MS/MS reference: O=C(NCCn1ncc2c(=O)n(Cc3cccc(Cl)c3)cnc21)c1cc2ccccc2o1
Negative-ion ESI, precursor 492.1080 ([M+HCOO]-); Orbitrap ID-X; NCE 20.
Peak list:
44.9977[100%]
259.0392[95%] <C12H8ClN4O->
328.0613[3%]
446.1047[25%] <C23H17ClN5O3->
